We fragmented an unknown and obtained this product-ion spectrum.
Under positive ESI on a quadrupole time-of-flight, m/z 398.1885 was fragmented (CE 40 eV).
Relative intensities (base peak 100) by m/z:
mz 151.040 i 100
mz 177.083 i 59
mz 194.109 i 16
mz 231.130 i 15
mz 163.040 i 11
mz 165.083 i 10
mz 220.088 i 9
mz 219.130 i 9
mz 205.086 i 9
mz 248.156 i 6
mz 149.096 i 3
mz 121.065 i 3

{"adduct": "[M+H]+", "fragments": "194.109 C10H13FN3+, 177.083 C10H10FN2+, 165.083 C9H10FN2+, 163.040 C9H7O3+, 151.040 C8H7O3+", "formula": "C22H24FN3O3", "rdbe": "12", "smiles": "COc1ccc(C(=O)NCCc2nc3c(F)cccc3n2C)c(OCC2CC2)c1", "name": "2-(cyclopropylmethoxy)-N-[2-(4-fluoro-1-methyl-1H-1,3-benzodiazol-2-yl)ethyl]-4-methoxybenzamide"}
